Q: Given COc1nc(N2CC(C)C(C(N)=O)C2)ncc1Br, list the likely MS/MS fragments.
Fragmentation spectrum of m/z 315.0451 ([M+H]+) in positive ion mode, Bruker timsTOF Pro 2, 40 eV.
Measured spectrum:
strong (>30%): 151.087 186.951 215.978 255.001 270.024 280.009 298.020
medium (5-30%): 239.978
